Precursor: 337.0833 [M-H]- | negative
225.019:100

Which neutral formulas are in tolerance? C16H16F2N2O2S (+1.5 ppm), C14H21F2O3PS (-3.3 ppm), C13H20FO7P (-7.4 ppm); 98 CHNOPSFCl formulas within 10 ppm. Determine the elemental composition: C16H16F2N2O2S. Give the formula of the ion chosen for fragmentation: C16H15F2N2O2S-. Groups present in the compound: amide, secondary amine, benzene ring, pyrrolidine, thiophene. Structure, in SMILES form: c1(-c2ccc(C(=O)NC3CCNC3)s2)ccc(OC(F)F)cc1. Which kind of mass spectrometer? Bruker timsTOF Pro 2. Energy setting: 40 eV. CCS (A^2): 185.1.
